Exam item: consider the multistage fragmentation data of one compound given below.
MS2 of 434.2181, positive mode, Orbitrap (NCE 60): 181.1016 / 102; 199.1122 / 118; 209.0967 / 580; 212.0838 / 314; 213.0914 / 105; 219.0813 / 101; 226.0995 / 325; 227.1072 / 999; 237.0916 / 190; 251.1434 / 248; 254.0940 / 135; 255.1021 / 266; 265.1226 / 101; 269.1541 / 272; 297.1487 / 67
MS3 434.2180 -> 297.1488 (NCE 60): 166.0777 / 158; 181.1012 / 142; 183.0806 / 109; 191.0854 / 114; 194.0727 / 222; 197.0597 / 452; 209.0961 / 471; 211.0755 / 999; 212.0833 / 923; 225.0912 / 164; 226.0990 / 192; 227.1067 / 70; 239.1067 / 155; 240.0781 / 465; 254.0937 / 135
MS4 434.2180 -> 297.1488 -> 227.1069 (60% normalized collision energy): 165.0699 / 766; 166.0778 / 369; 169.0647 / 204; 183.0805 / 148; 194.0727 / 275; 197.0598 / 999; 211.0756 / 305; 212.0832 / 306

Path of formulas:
C23H32NO7+ -(C4H11NO4)-> C19H21O3+ -(C4H6O)-> C15H15O2+
adduct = [M+NH4]+
formula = C23H28O7
np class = Terpenoids; Diterpenoids
smiles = COC(=O)C1(C)C(=O)C=CC2(C)c3c(O)cc(C(C)C)cc3C(O)C(OC(C)=O)C12
reported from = Leonurus sibiricus, Chaiturus marrubiastrum
